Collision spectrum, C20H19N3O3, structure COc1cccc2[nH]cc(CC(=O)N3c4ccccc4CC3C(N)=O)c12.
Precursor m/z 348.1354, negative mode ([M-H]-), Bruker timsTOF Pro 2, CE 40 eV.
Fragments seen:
Abundant (over 30%): m/z 186.0561 [C11H8NO2-] 171.0316 [C10H5NO2-] 161.0719 [C9H9N2O-] 158.0610 [C10H8NO-] 116.0513 [C8H6N-]
Less abundant (5 to 30%): m/z 157.0536 [C10H7NO-] 144.0439 [C9H6NO-] 143.0609 [C9H7N2-] 130.0656 [C9H8N-]
Low abundance (up to 5%): m/z 145.0557
Ion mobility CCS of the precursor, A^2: 179.6
